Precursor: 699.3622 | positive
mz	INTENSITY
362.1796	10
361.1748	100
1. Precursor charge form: [2M+Na]+
2. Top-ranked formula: C18H22N6O
3. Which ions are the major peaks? 361.1748 C18H22N6NaO+
4. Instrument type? Bruker timsTOF Pro 2
5. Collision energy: 20 eV
6. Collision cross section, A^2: 246.7
